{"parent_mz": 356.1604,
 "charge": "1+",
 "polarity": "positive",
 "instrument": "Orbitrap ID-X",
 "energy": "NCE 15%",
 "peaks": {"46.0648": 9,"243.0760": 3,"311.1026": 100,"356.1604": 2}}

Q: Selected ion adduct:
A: [M+NH4]+
Q: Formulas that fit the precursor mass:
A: C19H18N2O4 (-0.2 ppm), C14H19ClN6O2 (+2.3 ppm), C12H20F6N2S (+4.2 ppm), C9H20Cl2N10 (+4.8 ppm), C10H17F3N8S (+5.0 ppm); 36 CHNOPSFCl formulas within 5 ppm
Q: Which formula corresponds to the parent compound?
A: C19H18N2O4
Q: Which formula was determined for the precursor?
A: C19H22N3O4+
Q: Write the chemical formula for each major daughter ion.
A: 311.1026 C17H15N2O4+, 243.0760 C13H11N2O3+, 46.0648 C2H8N+
Q: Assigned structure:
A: c12ccccc1Oc1ccc(C(=O)N3CCOCC3)cc1N(C)C2=O
